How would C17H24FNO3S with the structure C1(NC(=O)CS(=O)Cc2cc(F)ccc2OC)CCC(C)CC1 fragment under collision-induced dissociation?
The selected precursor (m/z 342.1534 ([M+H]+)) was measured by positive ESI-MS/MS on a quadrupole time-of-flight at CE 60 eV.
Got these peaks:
s, > 30 %: m/z 109.045 [C7H6F+]
m, 5–30 %: m/z 83.029 [C5H4F+]
w, ≤ 5 %: m/z 139.056 [C8H8FO+] / 112.990 / 85.979 / 89.038 [C7H5+] / 111.061 [C7H8F+] / 91.054 [C7H7+]
CCS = 178.7
